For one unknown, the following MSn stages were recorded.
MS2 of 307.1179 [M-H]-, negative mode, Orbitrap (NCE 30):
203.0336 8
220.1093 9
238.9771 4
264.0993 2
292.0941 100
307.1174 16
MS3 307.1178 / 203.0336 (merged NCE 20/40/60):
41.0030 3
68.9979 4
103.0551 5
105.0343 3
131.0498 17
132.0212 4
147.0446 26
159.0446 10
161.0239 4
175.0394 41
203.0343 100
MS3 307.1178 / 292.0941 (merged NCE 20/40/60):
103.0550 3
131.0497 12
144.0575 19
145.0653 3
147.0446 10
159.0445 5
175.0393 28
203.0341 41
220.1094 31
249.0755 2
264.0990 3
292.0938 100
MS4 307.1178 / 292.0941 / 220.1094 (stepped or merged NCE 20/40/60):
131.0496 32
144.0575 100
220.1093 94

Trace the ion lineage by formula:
C16H19O6-, minus C5H12O2 gives C11H7O4-
C16H19O6-, minus CH3 gives C15H16O6-, minus C2O3 gives C13H16O3-
- Which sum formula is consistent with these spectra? C16H20O6
- Output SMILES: COCCOCCc1c(C)c2cc(OC)c(O)cc2oc1=O
